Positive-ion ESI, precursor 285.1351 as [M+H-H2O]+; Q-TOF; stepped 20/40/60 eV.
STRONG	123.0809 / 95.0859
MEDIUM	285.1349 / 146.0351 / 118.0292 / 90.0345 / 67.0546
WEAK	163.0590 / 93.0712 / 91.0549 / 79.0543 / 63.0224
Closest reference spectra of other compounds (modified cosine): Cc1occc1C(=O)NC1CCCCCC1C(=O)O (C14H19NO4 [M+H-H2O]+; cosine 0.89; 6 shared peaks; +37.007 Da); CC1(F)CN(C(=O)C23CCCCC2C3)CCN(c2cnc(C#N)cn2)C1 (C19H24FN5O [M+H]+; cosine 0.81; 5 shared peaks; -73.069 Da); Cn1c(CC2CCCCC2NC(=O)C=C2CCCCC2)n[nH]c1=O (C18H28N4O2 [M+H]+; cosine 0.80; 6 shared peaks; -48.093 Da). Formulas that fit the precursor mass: C10H21F3N4OS (-1.4 ppm), C15H18N4O3 (+1.6 ppm), C10H24F2N4S2 (-8.8 ppm); 33 CHNOPSFCl formulas within 10 ppm. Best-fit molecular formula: C15H18N4O3. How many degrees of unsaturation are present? 9. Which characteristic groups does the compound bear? carboxylic acid; amide; benzene ring. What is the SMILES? C1(C(=O)O)CCCCC1(C)NC(=O)c1ccc2[nH]nnc2c1.
